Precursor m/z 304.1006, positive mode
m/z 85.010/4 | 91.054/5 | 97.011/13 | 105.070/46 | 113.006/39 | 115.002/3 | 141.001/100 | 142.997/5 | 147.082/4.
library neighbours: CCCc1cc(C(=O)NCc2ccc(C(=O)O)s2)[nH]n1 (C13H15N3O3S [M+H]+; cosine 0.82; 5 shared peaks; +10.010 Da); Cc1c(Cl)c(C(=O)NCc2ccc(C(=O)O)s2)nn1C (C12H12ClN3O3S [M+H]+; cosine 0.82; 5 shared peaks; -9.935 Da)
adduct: [M+H]+
candidate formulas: C16H17NO3S (+1.3 ppm), C13H18FNO4S (-2.4 ppm), C10H18N5O2PS (+4.8 ppm), C13H21NO3S2 (-9.8 ppm), C12H19ClN3O2P (+9.8 ppm); 46 CHNOPSFCl formulas within 10 ppm
formula: C16H17NO3S
smiles: CC(CC(=O)NCc1ccc(C(=O)O)s1)c1ccccc1
instrument: Bruker timsTOF Pro 2
collision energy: 40 eV
ccs: 172.6
